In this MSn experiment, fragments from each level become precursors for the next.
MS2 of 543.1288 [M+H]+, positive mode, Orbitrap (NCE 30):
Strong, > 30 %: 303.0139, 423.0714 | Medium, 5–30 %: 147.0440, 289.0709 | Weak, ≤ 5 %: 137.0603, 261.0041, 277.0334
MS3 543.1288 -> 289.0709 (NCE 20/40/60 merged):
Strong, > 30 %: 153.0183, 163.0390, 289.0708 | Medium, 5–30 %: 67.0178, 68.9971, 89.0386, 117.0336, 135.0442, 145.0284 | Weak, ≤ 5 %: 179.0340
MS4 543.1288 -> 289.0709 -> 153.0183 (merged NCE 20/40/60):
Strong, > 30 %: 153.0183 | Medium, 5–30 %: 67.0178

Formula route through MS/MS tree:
C30H23O10+ -(C15H10O4)-> C15H13O6+ -(C8H8O2)-> C7H5O4+
Formula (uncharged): C30H22O10. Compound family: Biflavonoids and polyflavonoids. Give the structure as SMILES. O=C1CC(c2ccc(O)cc2)Oc2cc(O)c(-c3c(O)cc(O)c4c3OC(c3ccc(O)cc3)CC4=O)c(O)c21. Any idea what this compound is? Rhusflavone.
